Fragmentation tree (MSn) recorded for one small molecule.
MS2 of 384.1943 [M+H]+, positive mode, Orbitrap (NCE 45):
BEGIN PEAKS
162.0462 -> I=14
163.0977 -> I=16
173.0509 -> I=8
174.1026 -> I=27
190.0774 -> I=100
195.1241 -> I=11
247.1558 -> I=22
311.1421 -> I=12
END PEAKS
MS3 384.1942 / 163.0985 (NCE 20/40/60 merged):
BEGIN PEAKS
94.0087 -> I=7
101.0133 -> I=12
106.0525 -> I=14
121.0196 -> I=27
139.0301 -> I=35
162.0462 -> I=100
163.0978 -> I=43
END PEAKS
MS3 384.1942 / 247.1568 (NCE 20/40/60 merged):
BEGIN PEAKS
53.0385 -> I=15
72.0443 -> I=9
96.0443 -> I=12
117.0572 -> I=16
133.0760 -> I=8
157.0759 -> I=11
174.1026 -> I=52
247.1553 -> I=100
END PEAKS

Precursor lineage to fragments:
C19H23FN7O+, minus C6H4FN3 gives C13H19N4O+
{"formula": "C19H22FN7O", "smiles": "Cc1nc(C(=O)N(C)C)nc(N2CCC(Nc3ncc(C#N)cc3F)C2)c1C"}
